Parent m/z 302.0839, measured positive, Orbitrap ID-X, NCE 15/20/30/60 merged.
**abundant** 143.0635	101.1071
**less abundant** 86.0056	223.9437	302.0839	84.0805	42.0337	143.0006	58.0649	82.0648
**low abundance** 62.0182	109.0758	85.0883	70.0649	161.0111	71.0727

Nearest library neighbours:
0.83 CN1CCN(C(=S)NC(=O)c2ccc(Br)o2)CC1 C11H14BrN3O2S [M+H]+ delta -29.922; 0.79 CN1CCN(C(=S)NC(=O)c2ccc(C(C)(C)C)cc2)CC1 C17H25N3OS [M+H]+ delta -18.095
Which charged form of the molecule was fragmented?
[M+H]+
MolecularFormula:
C11H16ClN5OS
Peak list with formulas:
143.0635 C6H11N2S+; 101.1071 C5H13N2+; 86.0056 C3H4NS+
Compound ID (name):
4-chloro-1-methyl-N-[(4-methyl-1-piperazinyl)carbothioyl]-1H-pyrazole-3-carboxamide
Canonical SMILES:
CN1CCN(C(=S)NC(=O)c2nn(C)cc2Cl)CC1
